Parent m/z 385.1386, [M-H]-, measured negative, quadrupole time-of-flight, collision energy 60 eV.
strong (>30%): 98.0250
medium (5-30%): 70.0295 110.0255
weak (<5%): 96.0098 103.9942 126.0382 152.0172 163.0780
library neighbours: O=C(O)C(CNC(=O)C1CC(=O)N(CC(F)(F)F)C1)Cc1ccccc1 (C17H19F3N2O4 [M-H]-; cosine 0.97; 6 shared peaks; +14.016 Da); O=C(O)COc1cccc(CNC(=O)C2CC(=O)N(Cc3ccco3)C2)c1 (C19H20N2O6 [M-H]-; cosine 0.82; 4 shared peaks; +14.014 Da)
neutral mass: 386.1453
formula: C18H21F3N2O4
precursor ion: C18H20F3N2O4-
smiles: Cc1cccc(CC(CNC(=O)C2CC(=O)N(CC(F)(F)F)C2)C(=O)O)c1
name: 2-[(3-methylphenyl)methyl]-3-{[5-oxo-1-(2,2,2-trifluoroethyl)pyrrolidin-3-yl]formamido}propanoic acid
